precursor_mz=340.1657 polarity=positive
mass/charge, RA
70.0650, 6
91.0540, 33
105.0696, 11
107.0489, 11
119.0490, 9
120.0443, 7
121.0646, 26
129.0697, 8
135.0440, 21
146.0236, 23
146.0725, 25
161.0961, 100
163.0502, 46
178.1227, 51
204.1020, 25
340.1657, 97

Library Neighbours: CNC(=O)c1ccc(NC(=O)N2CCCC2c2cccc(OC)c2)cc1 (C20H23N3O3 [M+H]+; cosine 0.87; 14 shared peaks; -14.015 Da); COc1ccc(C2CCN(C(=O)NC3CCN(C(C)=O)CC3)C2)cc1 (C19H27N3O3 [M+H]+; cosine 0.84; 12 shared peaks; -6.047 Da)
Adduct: [M+H]+
Formula: C19H21N3O3
Fragments: 204.1020 C12H14NO2+; 178.1227 C11H16NO+; 163.0502 C8H7N2O2+; 161.0961 C11H13O+; 146.0725 C10H10O+; 146.0236 C8H4NO2+; 121.0646 C8H9O+; 91.0540 C7H7+
Diagnostic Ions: 91.0540 = benzyl/tropylium
Rdbe: 11
Groups: amide; methoxy; urea; benzene ring; pyrrolidine
Smiles: c1cc(NC(=O)N2CCC(c3ccc(OC)cc3)C2)ccc1C(N)=O
Instrument: Orbitrap ID-X
Collision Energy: NCE 20/30/60 merged
